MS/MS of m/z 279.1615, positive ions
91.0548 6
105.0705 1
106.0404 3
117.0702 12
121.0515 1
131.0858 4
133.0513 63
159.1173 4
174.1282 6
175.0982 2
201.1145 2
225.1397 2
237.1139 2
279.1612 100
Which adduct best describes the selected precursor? [M+H]+. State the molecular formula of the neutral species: C17H18N4. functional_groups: nitrile, benzene ring, piperidine. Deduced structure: CC1CC(c2ccccc2)CCN1c1cnc(C#N)cn1. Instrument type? Bruker timsTOF Pro 2. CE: 20 eV.
